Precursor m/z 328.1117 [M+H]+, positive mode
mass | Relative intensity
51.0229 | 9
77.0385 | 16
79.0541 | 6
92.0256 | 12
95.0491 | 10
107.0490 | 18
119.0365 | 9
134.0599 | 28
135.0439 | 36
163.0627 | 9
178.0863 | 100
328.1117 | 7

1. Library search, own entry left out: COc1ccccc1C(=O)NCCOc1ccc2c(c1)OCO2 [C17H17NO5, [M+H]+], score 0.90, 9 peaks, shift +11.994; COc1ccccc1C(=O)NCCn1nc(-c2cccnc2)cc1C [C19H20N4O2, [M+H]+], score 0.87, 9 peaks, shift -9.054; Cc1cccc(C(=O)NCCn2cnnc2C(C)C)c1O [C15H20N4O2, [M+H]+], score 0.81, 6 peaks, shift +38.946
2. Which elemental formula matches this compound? C17H17N3O2S
3. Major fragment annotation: 178.0863 C10H12NO2+; 163.0627 C9H9NO2+; 135.0439 C8H7O2+; 134.0599 C8H8NO+; 107.0490 C7H7O+; 95.0491 C6H7O+; 92.0256 C6H4O+; 77.0385 C6H5+
4. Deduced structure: COc1ccccc1C(=O)NCCn1ccc(-c2cccs2)n1
5. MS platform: Orbitrap ID-X, MSn scans merged into one pseudo-MS2
6. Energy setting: NCE 20/30/40/60 merged
